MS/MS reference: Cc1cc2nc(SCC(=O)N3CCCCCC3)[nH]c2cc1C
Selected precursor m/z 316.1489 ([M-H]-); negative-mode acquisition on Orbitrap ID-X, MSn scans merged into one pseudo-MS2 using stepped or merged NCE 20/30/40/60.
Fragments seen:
57.976; 11 CNS-
144.069; 3 C9H8N2-
145.077; 32 C9H9N2-
176.041; 17 C9H8N2S-
188.041; 6 C10H8N2S-
189.049; 100 C10H9N2S-
217.044; 99 C11H9N2OS-
316.148; 17 C17H22N3OS-
